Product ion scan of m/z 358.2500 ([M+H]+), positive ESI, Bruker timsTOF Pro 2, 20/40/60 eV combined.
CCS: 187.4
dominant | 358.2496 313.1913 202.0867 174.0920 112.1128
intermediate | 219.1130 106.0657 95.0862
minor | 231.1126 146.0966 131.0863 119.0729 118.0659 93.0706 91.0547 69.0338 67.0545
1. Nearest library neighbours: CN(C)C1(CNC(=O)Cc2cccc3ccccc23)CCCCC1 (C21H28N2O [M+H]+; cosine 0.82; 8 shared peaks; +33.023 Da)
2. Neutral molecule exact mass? 357.2416
3. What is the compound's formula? C21H31N3O2
4. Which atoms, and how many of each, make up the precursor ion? C21H32N3O2+
5. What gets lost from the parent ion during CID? C2H7N (dimethylamine or ethylamine) to 313.1913
6. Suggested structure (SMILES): CN(C)C1(CNC(=O)Cc2ccc(N3CCCC3=O)cc2)CCCCC1
7. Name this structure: N-{[1-(dimethylamino)cyclohexyl]methyl}-2-[4-(2-oxopyrrolidin-1-yl)phenyl]acetamide
